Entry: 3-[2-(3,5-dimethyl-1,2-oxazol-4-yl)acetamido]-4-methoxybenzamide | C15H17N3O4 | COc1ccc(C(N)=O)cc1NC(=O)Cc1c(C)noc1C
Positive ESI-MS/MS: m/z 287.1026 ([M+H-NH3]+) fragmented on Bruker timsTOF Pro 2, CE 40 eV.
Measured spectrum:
MAJOR: 68.050 [C4H6N+]; 77.039 [C6H5+]; 92.050 [C6H6N+]; 110.060 [C6H8NO+]; 120.044 [C7H6NO+]; 121.052 [C7H7NO+]; 122.060 [C7H8NO+]; 162.019 [C8H4NO3+]; 176.035 [C9H6NO3+]
MODERATE: 94.065 [C6H8N+]; 135.044 [C8H7O2+]; 148.040 [C8H6NO2+]
CCS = 165.2
